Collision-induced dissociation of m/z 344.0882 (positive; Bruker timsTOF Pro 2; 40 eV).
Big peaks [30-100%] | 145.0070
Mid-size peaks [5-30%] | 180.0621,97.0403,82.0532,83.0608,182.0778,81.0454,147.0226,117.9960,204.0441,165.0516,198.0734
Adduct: [M+H]+
Formula: C14H15F2N3O3S
Precursor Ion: C14H16F2N3O3S+
Fragments: 180.0621 C10H8F2N+, 145.0070 C4H5N2O2S+, 82.0532 C4H6N2+
Rdbe: 8
Smiles: Cn1cc(S(=O)(=O)N2CC(O)CC2c2cc(F)ccc2F)cn1
